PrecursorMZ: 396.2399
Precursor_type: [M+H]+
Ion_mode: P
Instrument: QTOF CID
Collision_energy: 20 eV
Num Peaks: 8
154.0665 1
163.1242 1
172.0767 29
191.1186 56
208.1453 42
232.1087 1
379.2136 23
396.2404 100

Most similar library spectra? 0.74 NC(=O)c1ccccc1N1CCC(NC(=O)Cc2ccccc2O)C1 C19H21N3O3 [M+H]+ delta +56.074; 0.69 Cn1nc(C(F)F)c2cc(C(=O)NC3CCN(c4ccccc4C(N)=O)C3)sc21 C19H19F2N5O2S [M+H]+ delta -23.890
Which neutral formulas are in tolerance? C16H35Cl2N7 (-1.2 ppm), C22H29N5O2 (+1.3 ppm), C17H35FN3O4P (-5.8 ppm), C18H35ClFN3O3 (-6.3 ppm), C16H34ClN5O4 (+6.8 ppm); 35 CHNOPSFCl formulas within 10 ppm
Formula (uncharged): C22H29N5O2
Give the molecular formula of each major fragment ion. 379.2136 C22H27N4O2+; 208.1453 C11H18N3O+; 191.1186 C11H15N2O+; 172.0767 C11H10NO+
Functional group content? amide; aniline nitrogen; benzene ring; pyrrolidine; pyrazole
Annotated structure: CC(C)Cn1ncc(C(=O)NC2CCN(c3ccccc3C(N)=O)C2)c1C1CC1
So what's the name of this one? N-[1-(2-carbamoylphenyl)pyrrolidin-3-yl]-5-cyclopropyl-1-(2-methylpropyl)-1H-pyrazole-4-carboxamide
